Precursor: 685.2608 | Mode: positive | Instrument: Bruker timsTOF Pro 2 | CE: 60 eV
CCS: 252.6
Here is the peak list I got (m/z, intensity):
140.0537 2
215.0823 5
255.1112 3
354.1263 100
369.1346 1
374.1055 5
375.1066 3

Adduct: [2M+Na]+
Formula: C17H21N3O2S
Smiles: Cc1cnc(C(C)(C)NC(=O)CNC(=O)c2ccccc2C)s1
